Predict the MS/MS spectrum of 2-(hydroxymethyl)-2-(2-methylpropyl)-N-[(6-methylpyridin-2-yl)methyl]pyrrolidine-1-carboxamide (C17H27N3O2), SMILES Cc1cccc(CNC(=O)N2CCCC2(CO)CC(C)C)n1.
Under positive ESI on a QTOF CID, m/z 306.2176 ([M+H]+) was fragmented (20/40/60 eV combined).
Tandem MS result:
strong (>30%): 106.066 [C7H8N+] 149.072 [C8H9N2O+] 158.155 [C9H20NO+]
medium (5-30%): 77.039 [C6H5+] 79.055 [C6H7+] 81.071 [C6H9+] 123.093 [C7H11N2+] 140.144 [C9H18N+] 166.124 [C10H16NO+] 184.134 [C10H18NO2+] 306.218 [C17H28N3O2+]
weak (<5%): 141.128 [C9H17O+]
Ion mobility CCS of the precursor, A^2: 174.3
